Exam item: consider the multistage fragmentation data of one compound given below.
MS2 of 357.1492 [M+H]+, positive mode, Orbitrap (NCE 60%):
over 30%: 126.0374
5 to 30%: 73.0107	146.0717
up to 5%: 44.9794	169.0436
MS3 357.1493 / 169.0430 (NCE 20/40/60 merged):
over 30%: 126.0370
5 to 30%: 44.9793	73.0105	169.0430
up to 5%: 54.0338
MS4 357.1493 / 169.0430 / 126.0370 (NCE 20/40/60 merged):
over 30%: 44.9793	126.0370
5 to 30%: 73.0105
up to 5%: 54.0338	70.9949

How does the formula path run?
C17H21N6OS+, minus C10H12N4 gives C7H9N2OS+, minus CHNO gives C6H8NS+
formula: C17H20N6OS
smiles: Cc1csc(C(C)NC(=O)N2CCN(c3ccc(C#N)cn3)CC2)n1
